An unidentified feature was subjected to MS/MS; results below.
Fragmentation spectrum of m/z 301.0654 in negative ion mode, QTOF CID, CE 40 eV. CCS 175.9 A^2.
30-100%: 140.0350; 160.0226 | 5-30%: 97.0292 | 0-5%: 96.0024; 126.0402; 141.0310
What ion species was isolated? [M-H]-
Annotate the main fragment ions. 160.0226 C9H6NS-; 140.0350 C6H6NO3-; 97.0292 C5H5O2-
What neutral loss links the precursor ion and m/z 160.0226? C6H7NO3
From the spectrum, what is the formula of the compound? C15H14N2O3S
Substructures: carboxylic acid; amide; benzene ring; thiazole
SMILES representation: c1cccc(-c2ncc(C(=O)NC3CC(C(=O)O)C3)s2)c1
What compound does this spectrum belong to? (1s,3s)-3-(2-phenyl-1,3-thiazole-5-amido)cyclobutane-1-carboxylic acid
